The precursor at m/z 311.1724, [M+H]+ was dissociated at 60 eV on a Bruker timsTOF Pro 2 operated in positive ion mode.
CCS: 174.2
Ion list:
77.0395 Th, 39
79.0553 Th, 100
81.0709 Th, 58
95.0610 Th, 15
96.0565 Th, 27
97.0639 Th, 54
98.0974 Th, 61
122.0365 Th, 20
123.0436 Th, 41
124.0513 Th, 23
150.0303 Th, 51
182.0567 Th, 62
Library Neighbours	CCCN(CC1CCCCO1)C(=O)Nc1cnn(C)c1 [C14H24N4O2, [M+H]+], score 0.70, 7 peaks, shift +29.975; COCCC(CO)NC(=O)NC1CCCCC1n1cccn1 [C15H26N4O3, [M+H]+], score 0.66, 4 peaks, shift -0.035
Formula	C14H22N4O4
Fragments	182.0567 C7H8N3O3+; 150.0303 C6H4N3O2+; 123.0436 C7H7O2+; 98.0974 C6H12N+; 97.0639 C6H9O+; 81.0709 C6H9+; 79.0553 C6H7+; 77.0395 C6H5+
Smiles	COCCC1(CNC(=O)Nc2cc(C(=O)OC)n(C)n2)CC1
Name	methyl 3-[({[1-(2-methoxyethyl)cyclopropyl]methyl}carbamoyl)amino]-1-methyl-1H-pyrazole-5-carboxylate
